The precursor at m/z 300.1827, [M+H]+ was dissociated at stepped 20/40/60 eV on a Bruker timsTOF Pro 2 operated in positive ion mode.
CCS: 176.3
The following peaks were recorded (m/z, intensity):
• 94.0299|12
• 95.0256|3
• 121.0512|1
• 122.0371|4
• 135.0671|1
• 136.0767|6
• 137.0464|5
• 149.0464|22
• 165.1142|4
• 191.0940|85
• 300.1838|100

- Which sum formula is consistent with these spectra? C16H21N5O
- Proposed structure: n1(C(C)C)cccc1C(=O)Nc1cncnc1N1CCCC1
